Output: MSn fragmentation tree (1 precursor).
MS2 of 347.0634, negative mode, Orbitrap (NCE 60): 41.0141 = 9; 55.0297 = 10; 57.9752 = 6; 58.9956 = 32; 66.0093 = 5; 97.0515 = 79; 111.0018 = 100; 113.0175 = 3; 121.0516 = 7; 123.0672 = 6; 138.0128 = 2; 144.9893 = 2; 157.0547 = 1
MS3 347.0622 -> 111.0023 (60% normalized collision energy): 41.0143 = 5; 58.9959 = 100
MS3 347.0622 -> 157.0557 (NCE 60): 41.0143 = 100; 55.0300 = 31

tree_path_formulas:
C10H16ClN8S2- -(C6H13ClN6S)-> C4H3N2S-
C10H16ClN8S2- -(C5H7ClN4S)-> C5H9N4S-
adduct	[M+Cl]-
formula	C10H16N8S2
class	Azoles / Thiazoles
smiles	CN=C(NC#N)NCCSCc1csc(N=C(N)N)n1
name	Tiotidine
